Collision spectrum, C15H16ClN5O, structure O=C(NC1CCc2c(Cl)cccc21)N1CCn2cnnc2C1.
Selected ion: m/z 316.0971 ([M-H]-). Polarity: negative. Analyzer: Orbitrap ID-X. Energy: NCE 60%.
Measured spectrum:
M/Z:
68.025 81.033 82.041 96.056 123.067
intensity:
14 100 13 6 44
